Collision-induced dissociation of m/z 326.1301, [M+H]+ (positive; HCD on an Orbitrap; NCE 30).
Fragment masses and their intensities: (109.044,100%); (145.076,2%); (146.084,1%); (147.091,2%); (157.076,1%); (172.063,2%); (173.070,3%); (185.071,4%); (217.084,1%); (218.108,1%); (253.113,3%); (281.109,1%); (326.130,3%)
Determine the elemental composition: C18H16FN3O2
What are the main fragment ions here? 185.071 C11H9N2O+; 173.070 C10H9N2O+; 109.044 C7H6F+
Q: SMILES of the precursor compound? Cc1cc2cc(NC(=O)C(=O)NCc3ccc(F)cc3)ccc2[nH]1
